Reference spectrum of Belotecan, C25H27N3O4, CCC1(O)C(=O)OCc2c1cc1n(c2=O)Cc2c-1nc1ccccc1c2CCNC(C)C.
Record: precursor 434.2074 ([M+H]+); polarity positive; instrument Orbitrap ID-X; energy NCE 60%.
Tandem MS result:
LARGE (above 30% of base peak): [234.1149 [C16H14N2+] 262.1095 [C17H14N2O+] 304.1205 [C19H16N2O2+] 319.1438 [C20H19N2O2+]]
MEDIUM (5-30%): [72.0805 [C4H10N+] 182.0836 [C12H10N2+] 218.0960 219.0915 [C15H11N2+] 233.1072 [C16H13N2+] 245.1073 [C17H13N2+] 247.0865 [C16H11N2O+] 248.0943 [C16H12N2O+] 260.0940 [C17H12N2O+] 261.1016 [C17H13N2O+] 263.1174 [C17H15N2O+] 286.1097 [C19H14N2O+] 290.1049 [C18H14N2O2+] 306.0993 [C18H14N2O3+] 317.1280 [C20H17N2O2+] 363.1335 [C21H19N2O4+]]
